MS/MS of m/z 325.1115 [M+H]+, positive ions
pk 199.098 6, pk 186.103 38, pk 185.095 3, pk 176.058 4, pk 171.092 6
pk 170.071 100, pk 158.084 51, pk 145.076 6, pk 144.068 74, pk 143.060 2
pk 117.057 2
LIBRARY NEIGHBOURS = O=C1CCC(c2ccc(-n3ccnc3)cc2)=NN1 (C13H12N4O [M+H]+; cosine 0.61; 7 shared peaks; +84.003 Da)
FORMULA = C17H16N4OS
FRAGMENTS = 186.103 C11H12N3+; 170.071 C10H8N3+; 158.084 C10H10N2+; 145.076 C9H9N2+; 144.068 C9H8N2+
GROUPS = amide, benzene ring, thiophene, imidazole
SMILES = CC(=NNC(=O)Cc1cccs1)c1ccc(-n2ccnc2)cc1
INSTRUMENT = Orbitrap ID-X
COLLISION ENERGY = 60% (normalized)
